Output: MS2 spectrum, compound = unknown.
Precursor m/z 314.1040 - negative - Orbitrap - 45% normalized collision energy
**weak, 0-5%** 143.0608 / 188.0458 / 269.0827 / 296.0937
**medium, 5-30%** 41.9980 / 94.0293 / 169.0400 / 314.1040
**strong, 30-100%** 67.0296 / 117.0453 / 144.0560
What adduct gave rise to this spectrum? [M-H]-. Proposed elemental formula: C18H13N5O. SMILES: c1ccnn1-c1ccc(C(=O)Nc2cccc3ncccc23)cn1. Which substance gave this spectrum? 6-(1H-pyrazol-1-yl)-N-(5-quinolinyl)nicotinamide.
